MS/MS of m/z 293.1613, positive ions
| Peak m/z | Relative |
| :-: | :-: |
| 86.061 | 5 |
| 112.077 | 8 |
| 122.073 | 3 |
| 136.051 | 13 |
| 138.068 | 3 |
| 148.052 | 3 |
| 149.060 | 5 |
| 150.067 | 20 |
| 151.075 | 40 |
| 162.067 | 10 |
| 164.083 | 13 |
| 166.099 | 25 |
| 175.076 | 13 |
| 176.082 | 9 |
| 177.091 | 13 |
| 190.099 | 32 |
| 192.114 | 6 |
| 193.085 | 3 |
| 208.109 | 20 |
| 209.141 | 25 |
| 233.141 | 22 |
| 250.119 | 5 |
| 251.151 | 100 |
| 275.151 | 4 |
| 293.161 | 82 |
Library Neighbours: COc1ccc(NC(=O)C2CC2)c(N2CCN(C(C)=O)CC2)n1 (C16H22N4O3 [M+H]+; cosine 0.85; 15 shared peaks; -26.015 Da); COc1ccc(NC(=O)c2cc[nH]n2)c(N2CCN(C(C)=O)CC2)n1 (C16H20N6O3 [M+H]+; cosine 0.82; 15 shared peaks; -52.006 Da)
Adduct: [M+H]+
Neutral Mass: 292.1535
Candidate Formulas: C14H20N4O3 (+1.7 ppm), C8H21N8O2P (+5.2 ppm), C9H20F4N4O2 (+6.1 ppm), C14H20F4N2 (-7.7 ppm), C11H24N4O3S (-9.9 ppm); 14 CHNOPSFCl formulas within 10 ppm
Formula: C14H20N4O3
Smiles: COc1ccc(NC(C)=O)c(N2CCN(C(C)=O)CC2)n1
Instrument: Bruker timsTOF Pro 2
Collision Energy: stepped 20/40/60 eV
Ccs: 166.8
